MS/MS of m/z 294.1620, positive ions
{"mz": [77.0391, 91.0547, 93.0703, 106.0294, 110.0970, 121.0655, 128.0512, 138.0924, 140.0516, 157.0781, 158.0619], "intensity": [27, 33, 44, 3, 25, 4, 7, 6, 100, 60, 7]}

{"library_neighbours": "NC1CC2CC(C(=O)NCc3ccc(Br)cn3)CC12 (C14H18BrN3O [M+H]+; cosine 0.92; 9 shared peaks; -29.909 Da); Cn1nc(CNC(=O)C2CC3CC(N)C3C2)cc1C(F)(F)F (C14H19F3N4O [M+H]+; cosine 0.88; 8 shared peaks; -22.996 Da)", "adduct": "[M+H]+", "candidate_formulas": "C8H20FN9S (+0.3 ppm), C15H20FN3O2 (+2.6 ppm), C10H20F5N3O (+7.1 ppm), C12H24FN3O2S (-8.9 ppm); 15 CHNOPSFCl formulas within 10 ppm", "formula": "C15H20FN3O2", "rdbe": "7", "smiles": "COc1ccnc(CNC(=O)C2CC3CC(N)C3C2)c1F", "instrument": "Bruker timsTOF Pro 2", "collision_energy": "40 eV", "ccs": "172.6"}
